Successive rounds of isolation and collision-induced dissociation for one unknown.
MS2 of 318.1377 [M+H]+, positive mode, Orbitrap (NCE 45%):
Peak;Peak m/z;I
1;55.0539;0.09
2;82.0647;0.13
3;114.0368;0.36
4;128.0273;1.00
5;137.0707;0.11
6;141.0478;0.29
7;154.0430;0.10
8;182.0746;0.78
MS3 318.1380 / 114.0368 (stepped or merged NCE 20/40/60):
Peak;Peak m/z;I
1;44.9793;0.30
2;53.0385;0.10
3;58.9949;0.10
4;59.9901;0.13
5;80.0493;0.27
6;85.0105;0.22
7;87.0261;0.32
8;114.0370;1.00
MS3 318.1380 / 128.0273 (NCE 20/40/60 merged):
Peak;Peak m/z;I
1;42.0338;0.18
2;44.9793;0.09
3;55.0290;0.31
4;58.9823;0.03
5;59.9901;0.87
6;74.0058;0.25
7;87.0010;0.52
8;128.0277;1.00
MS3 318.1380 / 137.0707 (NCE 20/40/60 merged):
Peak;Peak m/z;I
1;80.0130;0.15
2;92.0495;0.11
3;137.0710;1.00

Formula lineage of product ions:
C15H20N5OS+, minus C11H14N2O gives C4H6N3S+
C15H20N5OS+, minus C8H11N3S gives C7H9N2O+
FORMULA	C15H19N5OS
SMILES	c1cnc(OCC2CCCN(c3nnc(C4CC4)s3)C2)nc1
